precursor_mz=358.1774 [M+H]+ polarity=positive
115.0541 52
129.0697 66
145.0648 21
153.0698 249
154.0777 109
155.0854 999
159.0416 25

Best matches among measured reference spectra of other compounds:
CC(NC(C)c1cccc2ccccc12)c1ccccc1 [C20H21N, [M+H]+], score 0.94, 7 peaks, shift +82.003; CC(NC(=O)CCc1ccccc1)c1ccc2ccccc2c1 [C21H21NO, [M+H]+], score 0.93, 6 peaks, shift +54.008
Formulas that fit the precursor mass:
C12H20F5N7 (+0.2 ppm), C22H22F3N (-0.9 ppm), C16H30ClF2NOS (-1.0 ppm), C19H23F4NO (-4.1 ppm), C15H29ClFNO5 (-4.8 ppm); 26 CHNOPSFCl formulas within 5 ppm
Assigned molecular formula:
C22H22F3N
How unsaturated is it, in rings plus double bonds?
11
Chemical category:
Benzenoids > Naphthalenes
Q: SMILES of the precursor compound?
CC(NCCCc1cccc(C(F)(F)F)c1)c1cccc2ccccc12
Any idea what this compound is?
Cinacalcet
Which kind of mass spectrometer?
Orbitrap ID-X
Which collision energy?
NCE 60
